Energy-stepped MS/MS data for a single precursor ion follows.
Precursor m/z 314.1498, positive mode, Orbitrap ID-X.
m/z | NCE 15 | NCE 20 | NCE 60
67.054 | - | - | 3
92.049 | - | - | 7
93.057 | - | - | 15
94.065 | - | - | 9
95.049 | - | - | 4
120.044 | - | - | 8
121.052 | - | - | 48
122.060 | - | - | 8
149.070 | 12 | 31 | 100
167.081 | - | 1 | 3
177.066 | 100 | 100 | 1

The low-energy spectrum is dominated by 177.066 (C9H9N2O2+), the high-energy spectrum by 149.070 (C8H9N2O+).
- Which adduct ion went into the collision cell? [M+H]+
- Molecular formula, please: C17H19N3O3
- Tentative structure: C(=O)(Cn1nc(C2CC2)ccc1=O)Nc1ccc(OC)cc1C
